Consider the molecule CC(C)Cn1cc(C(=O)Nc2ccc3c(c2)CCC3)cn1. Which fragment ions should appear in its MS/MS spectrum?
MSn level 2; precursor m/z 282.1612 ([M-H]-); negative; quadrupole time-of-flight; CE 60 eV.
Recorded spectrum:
m/z 67.031   4 C3H3N2- | 129.059   16 C9H7N- | 130.065   85 C9H8N- | 132.082   100 C9H10N-.
CCS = 182.6
